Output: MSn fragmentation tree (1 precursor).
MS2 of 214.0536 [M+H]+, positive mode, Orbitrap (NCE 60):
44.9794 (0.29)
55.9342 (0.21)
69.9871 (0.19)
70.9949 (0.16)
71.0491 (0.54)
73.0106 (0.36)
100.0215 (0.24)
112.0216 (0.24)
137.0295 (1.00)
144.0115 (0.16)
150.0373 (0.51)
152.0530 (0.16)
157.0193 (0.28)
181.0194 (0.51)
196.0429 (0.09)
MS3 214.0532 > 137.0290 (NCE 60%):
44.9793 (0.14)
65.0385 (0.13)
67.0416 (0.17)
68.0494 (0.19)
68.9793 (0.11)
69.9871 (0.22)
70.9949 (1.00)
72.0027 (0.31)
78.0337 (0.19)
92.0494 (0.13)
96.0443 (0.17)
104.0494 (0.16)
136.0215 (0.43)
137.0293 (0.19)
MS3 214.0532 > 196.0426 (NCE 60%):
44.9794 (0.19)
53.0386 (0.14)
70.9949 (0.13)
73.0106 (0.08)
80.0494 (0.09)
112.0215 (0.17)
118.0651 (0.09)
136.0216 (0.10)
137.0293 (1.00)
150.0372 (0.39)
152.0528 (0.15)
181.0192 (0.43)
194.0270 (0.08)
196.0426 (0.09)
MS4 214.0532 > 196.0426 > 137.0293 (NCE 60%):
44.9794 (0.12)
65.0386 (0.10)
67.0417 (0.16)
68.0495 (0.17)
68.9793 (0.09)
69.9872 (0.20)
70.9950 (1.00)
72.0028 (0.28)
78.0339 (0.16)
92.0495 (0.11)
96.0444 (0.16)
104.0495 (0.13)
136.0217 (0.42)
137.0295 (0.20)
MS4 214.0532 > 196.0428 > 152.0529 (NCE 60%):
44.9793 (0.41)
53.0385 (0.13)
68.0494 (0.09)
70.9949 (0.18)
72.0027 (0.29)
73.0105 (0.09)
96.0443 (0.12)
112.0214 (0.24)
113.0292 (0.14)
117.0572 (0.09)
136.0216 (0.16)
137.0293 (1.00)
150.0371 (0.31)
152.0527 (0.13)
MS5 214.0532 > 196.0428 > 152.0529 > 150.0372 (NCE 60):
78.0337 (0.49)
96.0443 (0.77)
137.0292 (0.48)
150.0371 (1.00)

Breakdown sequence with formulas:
C9H12NO3S+ -(C2H5O3)-> C7H7NS+
C9H12NO3S+ -(H2O)-> C9H10NO2S+ -(C2H3O2)-> C7H7NS+
C9H12NO3S+ -(H2O)-> C9H10NO2S+ -(CO2)-> C8H10NS+ -(H2)-> C8H8NS+
FORMULA: C9H11NO3S
SMILES: Cc1nc(C2CCCO2)sc1C(=O)O
